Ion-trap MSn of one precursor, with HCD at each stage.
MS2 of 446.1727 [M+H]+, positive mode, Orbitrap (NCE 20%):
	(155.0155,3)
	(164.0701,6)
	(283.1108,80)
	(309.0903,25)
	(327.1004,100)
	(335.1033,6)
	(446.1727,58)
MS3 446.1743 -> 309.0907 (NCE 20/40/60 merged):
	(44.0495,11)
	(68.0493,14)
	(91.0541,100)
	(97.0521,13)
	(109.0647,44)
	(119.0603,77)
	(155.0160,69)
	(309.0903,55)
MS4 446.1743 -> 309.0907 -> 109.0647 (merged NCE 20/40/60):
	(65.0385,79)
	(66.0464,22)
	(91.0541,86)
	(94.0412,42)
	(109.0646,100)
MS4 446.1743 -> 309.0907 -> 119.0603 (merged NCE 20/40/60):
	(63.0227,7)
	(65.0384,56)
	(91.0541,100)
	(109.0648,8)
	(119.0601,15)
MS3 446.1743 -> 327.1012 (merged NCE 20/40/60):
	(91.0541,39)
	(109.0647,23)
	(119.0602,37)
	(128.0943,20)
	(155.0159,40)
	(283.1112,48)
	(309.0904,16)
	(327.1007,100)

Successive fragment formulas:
C22H28N3O5S+ -(C8H11NO)-> C14H17N2O4S+ -(C7H8N2O3S)-> C7H9O+
C22H28N3O5S+ -(C8H11NO)-> C14H17N2O4S+ -(C7H10O4S)-> C7H7N2+
FORMULA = C22H27N3O5S
SMILES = CCOc1ccccc1NC(=O)N1CC2CN(S(=O)(=O)c3ccc(C)cc3)CC(C1)O2
